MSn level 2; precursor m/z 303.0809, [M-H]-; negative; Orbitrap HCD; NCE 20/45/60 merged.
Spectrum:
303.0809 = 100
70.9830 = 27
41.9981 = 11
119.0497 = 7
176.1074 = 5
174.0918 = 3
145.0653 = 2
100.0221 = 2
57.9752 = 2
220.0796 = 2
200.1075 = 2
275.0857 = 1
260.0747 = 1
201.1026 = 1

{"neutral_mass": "304.0882", "precursor_ion": "C15H15N2O3S-", "fragments": "119.0497 C8H7O-, 70.9830 C2HNS-, 41.9981 CNO-", "diagnostic_ions": "41.9981 = cyanate", "formula": "C15H16N2O3S", "rdbe": "9", "groups": "amide; phenol; benzene ring; piperidine; thiazole", "smiles": "O=C(c1csc(=O)[nH]1)N1CCC(c2ccc(O)cc2)CC1"}
